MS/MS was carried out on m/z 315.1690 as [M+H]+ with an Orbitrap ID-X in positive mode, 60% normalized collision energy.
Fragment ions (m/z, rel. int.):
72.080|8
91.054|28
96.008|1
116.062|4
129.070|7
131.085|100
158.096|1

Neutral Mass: 314.1630
Candidate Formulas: C12H23N6O2P (-0.9 ppm), C13H23ClN6O (-1.5 ppm), C16H24F2N2S (-3.5 ppm), C18H22N2O3 (-4.2 ppm); 18 CHNOPSFCl formulas within 5 ppm
Formula: C18H22N2O3
Fragments: 131.085 C10H11+; 129.070 C10H9+; 116.062 C9H8+; 91.054 C7H7+; 72.080 C4H10N+
Diagnostic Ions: 91.054 = benzyl/tropylium
Rdbe: 9
Smiles: CCCN(Cc1nc(C(=O)O)co1)C1CCc2ccccc2C1
